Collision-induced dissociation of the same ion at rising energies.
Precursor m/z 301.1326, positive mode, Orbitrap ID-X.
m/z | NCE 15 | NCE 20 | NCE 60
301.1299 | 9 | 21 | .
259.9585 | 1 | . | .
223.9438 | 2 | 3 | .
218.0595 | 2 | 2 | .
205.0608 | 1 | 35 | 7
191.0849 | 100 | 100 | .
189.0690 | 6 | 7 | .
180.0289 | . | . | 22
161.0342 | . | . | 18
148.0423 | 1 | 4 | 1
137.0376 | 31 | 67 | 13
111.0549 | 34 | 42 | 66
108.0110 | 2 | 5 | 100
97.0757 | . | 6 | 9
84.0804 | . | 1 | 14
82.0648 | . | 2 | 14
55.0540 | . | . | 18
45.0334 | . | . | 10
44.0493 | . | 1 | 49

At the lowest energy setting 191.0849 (C7H15N2O2S+) is the base peak; at the highest, 108.0110 (C2H6NO2S+) is.
1. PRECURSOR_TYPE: [M+H]+
2. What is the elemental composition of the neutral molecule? C12H20N4O3S
3. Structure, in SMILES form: Cc1cnc(OC2CCN(S(=O)(=O)N(C)C)CC2)nc1
